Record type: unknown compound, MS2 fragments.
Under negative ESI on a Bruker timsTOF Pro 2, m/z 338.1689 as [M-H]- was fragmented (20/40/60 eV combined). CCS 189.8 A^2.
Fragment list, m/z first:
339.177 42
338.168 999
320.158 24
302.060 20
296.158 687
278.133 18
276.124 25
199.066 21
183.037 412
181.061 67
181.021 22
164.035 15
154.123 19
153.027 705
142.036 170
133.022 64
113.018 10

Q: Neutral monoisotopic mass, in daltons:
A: 339.1758
Q: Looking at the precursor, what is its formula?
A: C17H22F2N3O2-
Q: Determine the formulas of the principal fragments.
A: 296.158 C15H20F2N3O-, 183.037 C8H5F2N2O-, 153.027 C7H3F2N2-, 142.036 C6H4F2N2-
Q: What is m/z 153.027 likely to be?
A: C7H3F2N2-
Q: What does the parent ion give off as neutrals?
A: C2H2O (ketene) to 296.158
Q: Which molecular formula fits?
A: C17H23F2N3O2
Q: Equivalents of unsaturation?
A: 7
Q: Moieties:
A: amide, aniline nitrogen, benzene ring, aryl fluoride
Q: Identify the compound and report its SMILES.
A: CC(=O)Nc1cc(F)c(F)cc1NCC(=O)NC1CCC(C)CC1
